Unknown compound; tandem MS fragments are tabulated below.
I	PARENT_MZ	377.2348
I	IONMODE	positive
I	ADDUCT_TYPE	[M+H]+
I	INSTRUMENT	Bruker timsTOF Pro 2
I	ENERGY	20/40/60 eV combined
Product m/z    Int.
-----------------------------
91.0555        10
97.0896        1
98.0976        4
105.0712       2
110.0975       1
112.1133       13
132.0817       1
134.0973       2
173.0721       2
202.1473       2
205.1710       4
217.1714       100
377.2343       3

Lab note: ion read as [M+H]+, so M = 377.2348 - 1.0073 = 376.2275 Da.
Of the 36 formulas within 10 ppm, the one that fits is C23H28N4O (+3.2 ppm, RDBE 12).
Annotated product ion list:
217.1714 C14H21N2+, loss of C9H8N2O
205.1710 C13H21N2+, loss of C10H8N2O
112.1133 C7H14N+, loss of C16H15N3O
98.0976 C6H12N+, loss of C17H17N3O
91.0555 C7H7+, loss of C16H22N4O; benzyl/tropylium
Result: 2-[2-(4-benzyl-3,3-dimethylpiperazin-1-yl)ethyl]-3,4-dihydroquinazolin-4-one | C23H28N4O | CC1(C)CN(CCc2nc3ccccc3c(=O)[nH]2)CCN1Cc1ccccc1
